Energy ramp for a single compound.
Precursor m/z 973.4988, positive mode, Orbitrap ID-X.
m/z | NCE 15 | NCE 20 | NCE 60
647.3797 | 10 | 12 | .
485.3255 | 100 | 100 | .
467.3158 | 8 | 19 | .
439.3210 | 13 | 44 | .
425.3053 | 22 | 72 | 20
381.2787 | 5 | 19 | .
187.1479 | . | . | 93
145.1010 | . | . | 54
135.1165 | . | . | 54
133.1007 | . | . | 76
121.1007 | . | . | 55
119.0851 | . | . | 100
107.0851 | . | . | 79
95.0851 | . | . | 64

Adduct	[M+H]+
Formula	C48H76O20
Class	Lipids and lipid-like molecules / Steroids and steroid derivatives
Np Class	Terpenoids > Triterpenoids > Lupane triterpenoids
Smiles	C=C(C)C1CCC2(C(=O)OC3OC(COC4OC(CO)C(OC5OC(C)C(O)C(O)C5O)C(O)C4O)C(O)C(O)C3O)CCC3(C)C(CC(O)C4C5(C)C(CC(=O)O)OC(C)(C)C5CCC43C)C12
Name	Isochiisanoside
